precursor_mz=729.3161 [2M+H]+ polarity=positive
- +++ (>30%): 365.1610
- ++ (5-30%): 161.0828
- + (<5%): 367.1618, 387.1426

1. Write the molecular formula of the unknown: C20H20N4O3
2. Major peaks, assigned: 365.1610 C20H21N4O3+; 161.0828 C8H9N4+
3. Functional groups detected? amide, benzene ring
4. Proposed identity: 2-[(2,2-dimethyl-2,3-dihydro-1-benzofuran-7-yl)oxy]-N-[4-(4H-1,2,4-triazol-3-yl)phenyl]acetamide
5. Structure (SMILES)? CC1(C)Cc2cccc(OCC(=O)Nc3ccc(-c4nnc[nH]4)cc3)c2O1
6. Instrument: Bruker timsTOF Pro 2
7. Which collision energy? 40 eV
8. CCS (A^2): 276.6
